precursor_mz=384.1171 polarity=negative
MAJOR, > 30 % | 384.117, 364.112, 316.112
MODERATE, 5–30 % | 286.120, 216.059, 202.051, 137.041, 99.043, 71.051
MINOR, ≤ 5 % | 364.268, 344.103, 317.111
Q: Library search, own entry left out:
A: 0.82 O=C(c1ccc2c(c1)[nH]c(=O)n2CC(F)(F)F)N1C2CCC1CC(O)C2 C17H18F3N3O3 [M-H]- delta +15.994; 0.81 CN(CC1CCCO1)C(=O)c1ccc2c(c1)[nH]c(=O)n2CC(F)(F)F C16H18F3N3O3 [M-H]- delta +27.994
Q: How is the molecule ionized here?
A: [M-H]-
Q: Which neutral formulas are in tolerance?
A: C9H22F3N5O6S (+0.2 ppm), C17H18F3N3O4 (-1.5 ppm), C15H17F6N3O2 (+4.9 ppm), C10H21FN7O6P (-8.1 ppm); 123 CHNOPSFCl formulas within 10 ppm
Q: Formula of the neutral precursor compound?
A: C17H18F3N3O4
Q: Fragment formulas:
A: 364.112 C17H16F2N3O4-; 344.103 C17H15FN3O4-; 71.051 C4H7O-
Q: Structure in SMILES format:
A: O=C(c1ccc2c(c1)[nH]c(=O)n2CC(F)(F)F)N1CCOC(C2(O)CC2)C1
Q: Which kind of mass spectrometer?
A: Bruker timsTOF Pro 2
Q: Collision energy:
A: stepped 20/40/60 eV
Q: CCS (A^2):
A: 195.0
